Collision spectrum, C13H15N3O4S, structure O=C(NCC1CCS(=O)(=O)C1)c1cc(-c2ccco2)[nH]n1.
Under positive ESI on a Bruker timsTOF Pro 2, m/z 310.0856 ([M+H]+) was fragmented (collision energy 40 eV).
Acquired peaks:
mz,intensity,formula
77.039,73,
105.034,122,
105.045,34,C6H5N2+
106.029,65,
133.036,98,
161.035,999,C8H5N2O2+
